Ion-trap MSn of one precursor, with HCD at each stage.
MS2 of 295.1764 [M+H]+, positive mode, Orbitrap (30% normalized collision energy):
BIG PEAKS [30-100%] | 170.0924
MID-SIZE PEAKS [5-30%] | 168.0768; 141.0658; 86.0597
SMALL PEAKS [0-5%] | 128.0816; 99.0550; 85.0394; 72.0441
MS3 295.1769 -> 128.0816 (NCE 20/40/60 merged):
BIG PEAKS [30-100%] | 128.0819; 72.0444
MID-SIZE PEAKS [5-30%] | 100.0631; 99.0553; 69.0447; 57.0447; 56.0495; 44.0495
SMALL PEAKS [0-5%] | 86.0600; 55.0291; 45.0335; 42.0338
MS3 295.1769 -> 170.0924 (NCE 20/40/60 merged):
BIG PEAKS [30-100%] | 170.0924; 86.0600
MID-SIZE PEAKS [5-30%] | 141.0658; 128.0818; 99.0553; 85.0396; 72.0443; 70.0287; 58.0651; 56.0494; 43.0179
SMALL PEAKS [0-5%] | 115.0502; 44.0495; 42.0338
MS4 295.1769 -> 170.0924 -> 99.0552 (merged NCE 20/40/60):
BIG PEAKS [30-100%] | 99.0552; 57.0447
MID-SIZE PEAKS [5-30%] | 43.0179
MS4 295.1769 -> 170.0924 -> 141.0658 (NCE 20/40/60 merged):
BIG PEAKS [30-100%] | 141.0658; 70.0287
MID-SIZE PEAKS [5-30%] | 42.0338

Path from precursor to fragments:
C14H23N4O3+ -(C9H13NO2)-> C5H10N3O+
C14H23N4O3+ -(C7H11NO)-> C7H12N3O2+ -(C3H5NO)-> C4H7N2O+
C14H23N4O3+ -(C7H11NO)-> C7H12N3O2+ -(CH3N)-> C6H9N2O2+
Chemical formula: C14H22N4O3. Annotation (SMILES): Cc1nnc(C2CN(C(=O)NCC3CCCC3)CCO2)o1.
